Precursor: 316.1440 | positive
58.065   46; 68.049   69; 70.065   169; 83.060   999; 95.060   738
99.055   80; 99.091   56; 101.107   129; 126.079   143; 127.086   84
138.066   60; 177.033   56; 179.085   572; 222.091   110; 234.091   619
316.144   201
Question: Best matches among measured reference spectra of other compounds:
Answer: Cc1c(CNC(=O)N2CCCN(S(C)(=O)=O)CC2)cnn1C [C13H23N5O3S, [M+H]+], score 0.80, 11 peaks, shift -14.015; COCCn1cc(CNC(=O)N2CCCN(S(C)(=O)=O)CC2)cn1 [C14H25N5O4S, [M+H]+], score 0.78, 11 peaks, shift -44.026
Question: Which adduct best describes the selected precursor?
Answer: [M+H]+
Question: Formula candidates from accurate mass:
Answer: C13H27Cl2NO3 (-0.2 ppm), C12H27ClNO4P (+0.3 ppm), C12H21N5O3S (+0.7 ppm), C14H22ClF4N (-3.1 ppm); 17 CHNOPSFCl formulas within 5 ppm
Question: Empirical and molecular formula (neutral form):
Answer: C12H21N5O3S
Question: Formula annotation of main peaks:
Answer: 234.091 C8H16N3O3S+, 95.060 C5H7N2+, 83.060 C4H7N2+
Question: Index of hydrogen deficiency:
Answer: 5
Question: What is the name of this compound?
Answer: 4-methanesulfonyl-N-[(3-methyl-1H-pyrazol-4-yl)methyl]-1,4-diazepane-1-carboxamide
Question: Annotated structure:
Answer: Cc1[nH]ncc1CNC(=O)N1CCCN(S(C)(=O)=O)CC1
Question: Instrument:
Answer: Orbitrap ID-X
Question: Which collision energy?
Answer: merged NCE 15/20/60
